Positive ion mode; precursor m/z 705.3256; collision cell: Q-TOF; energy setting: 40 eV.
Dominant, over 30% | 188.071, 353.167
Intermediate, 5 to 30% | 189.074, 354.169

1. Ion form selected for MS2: [2M+H]+
2. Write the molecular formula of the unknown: C21H21FN2O2
3. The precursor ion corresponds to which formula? C42H43F2N4O4+
